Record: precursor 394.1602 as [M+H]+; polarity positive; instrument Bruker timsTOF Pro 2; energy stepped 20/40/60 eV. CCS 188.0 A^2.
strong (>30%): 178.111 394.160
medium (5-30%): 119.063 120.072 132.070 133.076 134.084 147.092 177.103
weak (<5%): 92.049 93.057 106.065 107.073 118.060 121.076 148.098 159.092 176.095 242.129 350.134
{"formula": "C17H18F3N7O", "smiles": "Cc1cc(NCc2ccnc(N3CCOCC3)c2)n2nc(C(F)(F)F)nc2n1"}
